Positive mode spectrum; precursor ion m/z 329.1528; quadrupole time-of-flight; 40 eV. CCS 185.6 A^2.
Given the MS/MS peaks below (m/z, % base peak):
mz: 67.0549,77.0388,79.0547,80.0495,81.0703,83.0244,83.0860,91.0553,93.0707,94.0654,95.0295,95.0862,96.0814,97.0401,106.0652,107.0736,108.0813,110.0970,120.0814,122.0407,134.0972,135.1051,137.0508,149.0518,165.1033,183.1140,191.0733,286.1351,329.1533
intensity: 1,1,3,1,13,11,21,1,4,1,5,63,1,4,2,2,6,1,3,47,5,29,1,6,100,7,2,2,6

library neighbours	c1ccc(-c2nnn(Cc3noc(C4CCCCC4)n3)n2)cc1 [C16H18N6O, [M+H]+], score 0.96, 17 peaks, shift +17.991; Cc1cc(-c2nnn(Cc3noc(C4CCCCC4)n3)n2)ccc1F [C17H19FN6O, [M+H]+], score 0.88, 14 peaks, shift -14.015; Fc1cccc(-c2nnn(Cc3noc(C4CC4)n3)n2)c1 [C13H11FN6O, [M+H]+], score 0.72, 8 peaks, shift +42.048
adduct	[M+H]+
formula	C16H17FN6O
groups	benzene ring; aryl fluoride
smiles	Fc1cccc(-c2nnn(Cc3noc(C4CCCCC4)n3)n2)c1
